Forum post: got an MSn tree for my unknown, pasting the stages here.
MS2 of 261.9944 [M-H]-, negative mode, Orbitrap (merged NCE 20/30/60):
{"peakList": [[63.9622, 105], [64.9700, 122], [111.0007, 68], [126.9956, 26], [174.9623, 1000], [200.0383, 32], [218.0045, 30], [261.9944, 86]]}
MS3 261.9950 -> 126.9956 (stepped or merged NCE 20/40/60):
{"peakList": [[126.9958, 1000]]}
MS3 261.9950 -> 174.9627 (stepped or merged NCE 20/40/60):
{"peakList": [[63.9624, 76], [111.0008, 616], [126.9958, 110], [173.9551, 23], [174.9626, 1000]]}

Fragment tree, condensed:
C9H9ClNO4S- -(C3H5NO3S)-> C6H4ClO-
C9H9ClNO4S- -(C3H5NO2)-> C6H4ClO2S-
Question: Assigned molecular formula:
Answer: C9H10ClNO4S
Question: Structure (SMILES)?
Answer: CN(C)S(=O)(=O)c1ccc(C(=O)O)cc1Cl
